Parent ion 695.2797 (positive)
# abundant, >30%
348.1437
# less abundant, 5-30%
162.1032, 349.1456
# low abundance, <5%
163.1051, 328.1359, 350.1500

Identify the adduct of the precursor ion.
[2M+H]+
Which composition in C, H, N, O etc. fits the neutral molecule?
C17H16F3N5
Any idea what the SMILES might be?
N#Cc1ccc(C(F)(F)F)c(NCc2nnc(C3CC3)n2C2CC2)c1
Instrument:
Bruker timsTOF Pro 2
Collision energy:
40 eV
Collision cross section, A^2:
239.5
